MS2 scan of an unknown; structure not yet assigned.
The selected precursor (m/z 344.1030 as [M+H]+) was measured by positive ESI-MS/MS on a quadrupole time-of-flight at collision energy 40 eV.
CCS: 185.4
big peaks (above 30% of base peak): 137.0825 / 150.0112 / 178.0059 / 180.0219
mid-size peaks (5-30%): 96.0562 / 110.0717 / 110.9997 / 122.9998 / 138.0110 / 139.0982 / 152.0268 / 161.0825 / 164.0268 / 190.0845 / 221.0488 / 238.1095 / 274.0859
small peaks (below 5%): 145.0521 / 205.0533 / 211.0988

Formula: C15H14ClN7O
Smiles: c1(Cl)ccccc1-n1cc(C(=O)N2CCn3c(C)nnc3C2)nn1
